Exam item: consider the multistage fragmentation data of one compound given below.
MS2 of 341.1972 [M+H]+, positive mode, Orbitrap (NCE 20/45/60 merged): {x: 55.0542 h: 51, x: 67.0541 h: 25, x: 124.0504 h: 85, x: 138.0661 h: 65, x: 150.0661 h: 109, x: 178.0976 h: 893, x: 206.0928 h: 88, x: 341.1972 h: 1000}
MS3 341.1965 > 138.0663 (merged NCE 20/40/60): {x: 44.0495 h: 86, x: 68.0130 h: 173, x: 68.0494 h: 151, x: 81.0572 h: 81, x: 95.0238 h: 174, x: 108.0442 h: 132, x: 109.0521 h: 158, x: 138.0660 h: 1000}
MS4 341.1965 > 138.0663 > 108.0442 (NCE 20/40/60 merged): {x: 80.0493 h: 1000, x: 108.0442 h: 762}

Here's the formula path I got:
C19H25N4O2+ -(C13H17NO)-> C6H8N3O+ -(H2N2)-> C6H6NO+
formula	C19H24N4O2
smiles	CC(C)c1cccc(NC(=O)C2CCCN(c3cn[nH]c(=O)c3)C2)c1
name	1-(6-OXO-1,6-DIHYDROPYRIDAZIN-4-YL)-N-[3-(PROPAN-2-YL)PHENYL]PIPERIDINE-3-CARBOXAMIDE
